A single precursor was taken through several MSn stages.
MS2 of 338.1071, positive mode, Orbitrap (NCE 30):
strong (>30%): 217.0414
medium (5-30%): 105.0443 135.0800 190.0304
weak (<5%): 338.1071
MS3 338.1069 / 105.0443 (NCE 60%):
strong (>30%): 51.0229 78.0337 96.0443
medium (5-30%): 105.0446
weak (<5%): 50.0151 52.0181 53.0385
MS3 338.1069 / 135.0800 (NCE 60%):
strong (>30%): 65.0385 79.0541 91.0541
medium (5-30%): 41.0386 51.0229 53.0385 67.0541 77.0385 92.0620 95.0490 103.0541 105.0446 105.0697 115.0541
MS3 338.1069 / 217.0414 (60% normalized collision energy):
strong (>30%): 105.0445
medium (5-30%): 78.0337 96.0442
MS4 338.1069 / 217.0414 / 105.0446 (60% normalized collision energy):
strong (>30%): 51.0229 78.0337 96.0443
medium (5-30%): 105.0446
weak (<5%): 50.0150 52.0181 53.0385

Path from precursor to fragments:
C17H16N5OS+, minus C8H5N5S gives C9H11O+
C17H16N5OS+, minus C8H9O gives C9H7N5S+
What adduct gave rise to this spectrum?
[M+H]+
Write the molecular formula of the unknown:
C17H15N5OS
Putative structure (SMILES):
c1ccc(C)c(OCc2nn3c(-c4ccccn4)nnc3s2)c1C
